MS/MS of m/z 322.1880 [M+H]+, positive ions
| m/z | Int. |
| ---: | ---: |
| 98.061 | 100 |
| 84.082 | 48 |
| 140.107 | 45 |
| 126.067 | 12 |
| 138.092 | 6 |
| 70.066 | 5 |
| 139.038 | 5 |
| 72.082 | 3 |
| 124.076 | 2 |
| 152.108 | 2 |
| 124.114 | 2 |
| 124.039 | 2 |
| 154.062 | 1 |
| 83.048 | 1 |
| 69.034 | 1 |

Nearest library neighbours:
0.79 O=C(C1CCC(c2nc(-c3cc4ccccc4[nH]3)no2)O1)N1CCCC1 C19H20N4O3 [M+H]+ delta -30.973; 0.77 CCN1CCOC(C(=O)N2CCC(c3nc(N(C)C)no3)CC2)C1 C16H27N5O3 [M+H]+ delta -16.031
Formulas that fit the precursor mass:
C15H23N5O3 (+2.0 ppm), C14H27NO7 (+6.1 ppm), C13H22F3N5O (+9.6 ppm); 16 CHNOPSFCl formulas within 10 ppm
Candidate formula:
C15H23N5O3
Library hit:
N-(3-methoxy-1-methyl-1H-pyrazol-4-yl)-3-(pyrrolidine-1-carbonyl)pyrrolidine-1-carboxamide
Elucidated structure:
COc1nn(C)cc1NC(=O)N1CCC(C(=O)N2CCCC2)C1
Instrument:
Bruker timsTOF Pro 2
Which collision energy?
60 eV
Collision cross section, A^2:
251.6
